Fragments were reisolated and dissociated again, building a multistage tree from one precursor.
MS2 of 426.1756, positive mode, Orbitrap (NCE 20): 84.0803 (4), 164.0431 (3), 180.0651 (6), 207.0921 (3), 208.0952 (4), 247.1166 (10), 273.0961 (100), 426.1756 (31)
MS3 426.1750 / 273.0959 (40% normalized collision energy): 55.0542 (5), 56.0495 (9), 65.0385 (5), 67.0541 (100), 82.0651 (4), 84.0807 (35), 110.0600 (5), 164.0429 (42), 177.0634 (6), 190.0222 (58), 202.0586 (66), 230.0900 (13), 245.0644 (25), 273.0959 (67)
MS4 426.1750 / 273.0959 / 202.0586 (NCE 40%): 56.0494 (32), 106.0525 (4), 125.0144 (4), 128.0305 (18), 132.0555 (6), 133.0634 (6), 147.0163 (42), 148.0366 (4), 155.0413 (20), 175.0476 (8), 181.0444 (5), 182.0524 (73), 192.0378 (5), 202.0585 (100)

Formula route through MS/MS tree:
C19H23F3N5O3+, minus C8H11NO2 gives C11H12F3N4O+, minus C3H5NO gives C8H7F3N3+
ADDUCT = [M+H]+
FORMULA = C19H22F3N5O3
SMILES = c1(OC)cc(NC(=O)N2CCC(Nc3cc(C(F)(F)F)ncn3)CC2)ccc1OC
